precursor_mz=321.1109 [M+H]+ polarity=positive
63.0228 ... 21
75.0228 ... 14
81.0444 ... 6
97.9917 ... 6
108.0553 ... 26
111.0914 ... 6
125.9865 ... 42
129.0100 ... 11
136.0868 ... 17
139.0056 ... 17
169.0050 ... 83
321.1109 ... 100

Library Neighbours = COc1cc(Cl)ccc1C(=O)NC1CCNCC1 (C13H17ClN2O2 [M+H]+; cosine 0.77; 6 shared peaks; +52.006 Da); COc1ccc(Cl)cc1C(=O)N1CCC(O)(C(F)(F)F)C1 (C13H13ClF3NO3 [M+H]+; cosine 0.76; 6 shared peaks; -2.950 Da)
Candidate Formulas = C14H25O2PS2 (+0.8 ppm), C13H18F6S (+0.9 ppm), C15H17ClN4O2 (-1.2 ppm), C18H15F3O2 (+3.8 ppm); 36 CHNOPSFCl formulas within 5 ppm
Formula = C15H17ClN4O2
Precursor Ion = C15H18ClN4O2+
Fragments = 169.0050 C8H6ClO2+; 136.0868 C7H10N3+; 125.9865 C6H3ClO+; 108.0553 C5H6N3+; 75.0228 C6H3+
Groups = amide, methoxy, benzene ring, pyrazole, aryl chloride
Smiles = CCn1ncc(C=NNC(=O)c2cc(Cl)ccc2OC)c1C
Instrument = Orbitrap ID-X, MSn scans merged into one pseudo-MS2
Collision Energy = merged NCE 15/20/30/40/60
